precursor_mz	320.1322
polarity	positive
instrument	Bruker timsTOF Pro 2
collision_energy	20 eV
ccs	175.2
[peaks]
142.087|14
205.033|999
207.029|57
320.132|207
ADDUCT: [M+H]+
CANDIDATE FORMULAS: C17H21NO3S (+2.2 ppm), C13H20F2N3O2P (-3.7 ppm), C14H19F2NO5 (+5.6 ppm), C10H18FN7O2S (+7.1 ppm), C11H21ClF3N3O2 (-7.9 ppm); 42 CHNOPSFCl formulas within 10 ppm
FORMULA: C17H21NO3S
PRECURSOR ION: C17H22NO3S+
SMILES: COCC1CCN(C(=O)c2sc3ccc(OC)cc3c2C)C1
